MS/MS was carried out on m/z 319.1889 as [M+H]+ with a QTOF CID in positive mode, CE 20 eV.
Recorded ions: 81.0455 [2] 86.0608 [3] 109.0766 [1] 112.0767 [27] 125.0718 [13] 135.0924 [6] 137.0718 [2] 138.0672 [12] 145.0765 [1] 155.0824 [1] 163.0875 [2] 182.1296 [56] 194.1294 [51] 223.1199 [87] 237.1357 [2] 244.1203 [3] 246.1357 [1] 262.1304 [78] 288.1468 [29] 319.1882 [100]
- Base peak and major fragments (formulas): 262.1304 C12H16N5O2+, 223.1199 C10H15N4O2+, 182.1296 C9H16N3O+
- Which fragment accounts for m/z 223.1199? C10H15N4O2+
- Formula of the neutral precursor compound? C15H22N6O2
- Annotated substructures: amide; tertiary amine; morpholine; pyrazole
- Structure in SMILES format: C(C(=O)NCC1OCCN(C)C1c1ccnn1C)n1cccn1
- Proposed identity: N-{[(2S,3S)-4-methyl-3-(1-methyl-1H-pyrazol-5-yl)morpholin-2-yl]methyl}-2-(1H-pyrazol-1-yl)acetamide
